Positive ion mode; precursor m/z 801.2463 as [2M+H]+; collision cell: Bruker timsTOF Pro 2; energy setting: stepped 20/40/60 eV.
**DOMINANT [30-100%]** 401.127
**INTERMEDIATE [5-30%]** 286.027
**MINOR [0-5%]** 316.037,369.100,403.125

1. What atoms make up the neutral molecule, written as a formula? C21H21ClN2O4
2. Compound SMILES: COC(=O)c1cccc(C(=O)Nc2ccc(C(=O)N3CCCCC3)c(Cl)c2)c1
